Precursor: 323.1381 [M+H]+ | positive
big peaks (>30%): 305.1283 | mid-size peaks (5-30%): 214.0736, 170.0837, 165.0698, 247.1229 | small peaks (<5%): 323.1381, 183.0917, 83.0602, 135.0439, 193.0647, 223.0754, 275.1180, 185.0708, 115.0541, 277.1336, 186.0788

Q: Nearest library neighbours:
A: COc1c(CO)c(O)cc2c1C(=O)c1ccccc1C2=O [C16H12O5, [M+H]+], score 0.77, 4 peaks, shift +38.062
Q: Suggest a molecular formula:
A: C19H18N2O3
Q: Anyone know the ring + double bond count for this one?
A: 12
Q: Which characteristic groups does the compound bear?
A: alcohol, benzene ring, imidazole
Q: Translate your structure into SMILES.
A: Cn1ccnc1CC(O)(c1ccccc1)c1ccc2c(c1)OCO2
Q: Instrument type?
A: Orbitrap ID-X
Q: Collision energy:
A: NCE 15/20/60 merged
